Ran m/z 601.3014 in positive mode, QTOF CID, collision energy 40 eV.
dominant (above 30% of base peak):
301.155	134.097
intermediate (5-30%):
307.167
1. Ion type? [2M+H]+
2. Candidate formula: C17H20N2O3
3. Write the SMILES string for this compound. CN(Cc1cccc(N(C)C)c1)C(=O)c1cc(O)cc(O)c1
4. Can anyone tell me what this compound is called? N-{[3-(dimethylamino)phenyl]methyl}-3,5-dihydroxy-N-methylbenzamide
